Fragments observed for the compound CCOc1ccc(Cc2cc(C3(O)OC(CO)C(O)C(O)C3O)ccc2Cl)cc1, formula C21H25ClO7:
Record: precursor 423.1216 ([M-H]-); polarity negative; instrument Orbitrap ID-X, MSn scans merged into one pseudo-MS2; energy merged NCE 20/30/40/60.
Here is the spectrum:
strong (>30%): 303.0779 [C17H16ClO3-]
medium (5-30%): 315.0778 [C18H16ClO3-] 59.0133 [C2H3O2-] 181.0655 [C13H9O-] 236.0470 [C15H8O3-]
weak (<5%): 89.0238 [C3H5O3-] 208.0521 [C14H8O2-] 357.0890 [C20H18ClO4-] 245.0725 [C15H14ClO-] 257.0362 [C15H10ClO2-] 180.0577 [C13H8O-] 101.0240 [C4H5O3-] 287.0829 [C17H16ClO2-] 258.0440 [C15H11ClO2-]
